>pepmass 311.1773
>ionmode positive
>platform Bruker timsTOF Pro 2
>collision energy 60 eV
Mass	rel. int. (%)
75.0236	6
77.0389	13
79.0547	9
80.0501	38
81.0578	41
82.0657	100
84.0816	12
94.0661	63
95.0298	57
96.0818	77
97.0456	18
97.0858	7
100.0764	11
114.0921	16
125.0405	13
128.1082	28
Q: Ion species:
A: [M+H]+
Q: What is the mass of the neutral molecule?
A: 310.1693
Q: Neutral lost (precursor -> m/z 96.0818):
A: C10H14FNO3
Q: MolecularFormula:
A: C16H23FN2O3
Q: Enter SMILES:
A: COC1CC(CN(C)C(=O)COc2cccc(F)c2)N(C)C1
